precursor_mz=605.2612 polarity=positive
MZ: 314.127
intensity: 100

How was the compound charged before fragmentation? [2M+Na]+
Assigned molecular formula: C18H17N3O
MS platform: Bruker timsTOF Pro 2
Collision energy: 20 eV
Collision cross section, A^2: 245.5
